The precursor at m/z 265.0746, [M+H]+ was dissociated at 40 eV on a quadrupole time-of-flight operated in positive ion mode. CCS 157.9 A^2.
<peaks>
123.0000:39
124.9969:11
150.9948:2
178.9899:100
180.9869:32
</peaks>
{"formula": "C13H13ClN2O2", "rdbe": "8", "smiles": "NC1CCN(C(=O)c2cc3cccc(Cl)c3o2)C1", "name": "1-(7-chloro-1-benzofuran-2-carbonyl)pyrrolidin-3-amine"}
